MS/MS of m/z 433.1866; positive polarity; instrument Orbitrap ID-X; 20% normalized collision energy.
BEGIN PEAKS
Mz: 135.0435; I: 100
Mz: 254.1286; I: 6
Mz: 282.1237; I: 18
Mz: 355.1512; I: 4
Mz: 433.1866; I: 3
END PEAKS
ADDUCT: [M+H]+
FORMULA: C24H24N4O4
DIAGNOSTIC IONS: 135.0435 = methylenedioxybenzyl or methoxybenzoyl
GROUPS: amide, benzene ring, indole
SMILES: CC(C)Cc1nnc(-c2cc3ccccc3n2CC(=O)NCc2ccc3c(c2)OCO3)o1
